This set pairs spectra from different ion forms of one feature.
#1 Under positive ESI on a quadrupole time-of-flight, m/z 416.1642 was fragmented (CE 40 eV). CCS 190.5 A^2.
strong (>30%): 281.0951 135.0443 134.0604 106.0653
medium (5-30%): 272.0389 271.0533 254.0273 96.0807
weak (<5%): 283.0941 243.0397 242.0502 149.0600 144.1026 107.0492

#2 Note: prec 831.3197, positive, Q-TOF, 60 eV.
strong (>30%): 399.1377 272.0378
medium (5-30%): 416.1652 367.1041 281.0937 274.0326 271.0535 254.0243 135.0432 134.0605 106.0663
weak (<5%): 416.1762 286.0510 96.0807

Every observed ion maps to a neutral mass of 415.1569 from 416.1642 as [M+H]+; 415.1562 from 831.3197 as [2M+H]+.
formula: C21H25N3O4S
fragments: from the [2M+H]+ precursor, 271.0535 C14H11N2O2S+, 135.0432 C8H7O2+, 134.0605 C8H8NO+, 106.0663 C7H8N+, 96.0807 C6H10N+
smiles: COCC1(CO)CCN(C(=O)c2cccnc2SCc2ccc(C(N)=O)cc2)C1
